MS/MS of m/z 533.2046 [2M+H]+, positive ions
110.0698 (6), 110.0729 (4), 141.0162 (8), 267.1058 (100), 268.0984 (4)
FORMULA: C12H12F2N4O
PRECURSOR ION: C24H25F4N8O2+
SMILES: CCn1cnnc1CNC(=O)c1cc(F)ccc1F
INSTRUMENT: Bruker timsTOF Pro 2
COLLISION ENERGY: 40 eV
CCS: 210.3
